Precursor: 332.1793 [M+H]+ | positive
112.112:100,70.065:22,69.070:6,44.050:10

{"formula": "C18H25N3OS", "precursor_ion": "C18H26N3OS+", "fragments": "112.112 C7H14N+, 70.065 C4H8N+, 69.070 C5H9+, 44.050 C2H6N+", "smiles": "CC1CCN(CC(=O)Nc2sc3c(c2C#N)C(C)CCC3)CC1", "name": "N-(3-cyano-4-methyl-4,5,6,7-tetrahydro-1-benzothien-2-yl)-2-(4-methyl-1-piperidinyl)acetamide", "instrument": "Orbitrap ID-X", "collision_energy": "NCE 60%"}
